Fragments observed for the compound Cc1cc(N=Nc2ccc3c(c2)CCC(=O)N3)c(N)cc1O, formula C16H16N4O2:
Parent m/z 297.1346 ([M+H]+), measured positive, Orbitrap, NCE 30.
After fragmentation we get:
strong (30-100%)	122.060,137.071,146.060,161.071,162.079,164.071,174.066,297.135
medium (5-30%)	68.013,118.065
weak (0-5%)	133.076,281.116
